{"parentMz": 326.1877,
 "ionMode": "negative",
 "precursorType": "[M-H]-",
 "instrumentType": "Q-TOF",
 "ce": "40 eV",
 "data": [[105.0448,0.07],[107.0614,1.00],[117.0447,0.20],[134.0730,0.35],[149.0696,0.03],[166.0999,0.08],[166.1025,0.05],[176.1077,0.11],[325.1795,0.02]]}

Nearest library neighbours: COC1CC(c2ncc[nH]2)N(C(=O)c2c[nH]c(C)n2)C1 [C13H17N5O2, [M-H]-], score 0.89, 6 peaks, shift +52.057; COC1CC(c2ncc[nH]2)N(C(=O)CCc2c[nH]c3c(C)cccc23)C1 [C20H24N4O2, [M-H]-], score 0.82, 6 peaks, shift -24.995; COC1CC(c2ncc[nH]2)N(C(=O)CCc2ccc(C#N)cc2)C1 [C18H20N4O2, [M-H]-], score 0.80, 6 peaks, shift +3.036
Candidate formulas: C19H25N3O2 (+0.9 ppm), C11H29N5O4S (+2.9 ppm), C13H30ClN3O4 (+7.6 ppm); 27 CHNOPSFCl formulas within 10 ppm
Give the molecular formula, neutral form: C19H25N3O2
Label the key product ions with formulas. 134.0730 C7H8N3-; 117.0447 C7H5N2-; 107.0614 C6H7N2-
Groups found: amide, methoxy, benzene ring, pyrrolidine, imidazole
Candidate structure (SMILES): O(C)C1CC(c2ncc[nH]2)N(C(=O)CCc2cc(C)cc(C)c2)C1
Library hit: 3-(3,5-dimethylphenyl)-1-[(4R)-2-(1H-imidazol-2-yl)-4-methoxypyrrolidin-1-yl]propan-1-one
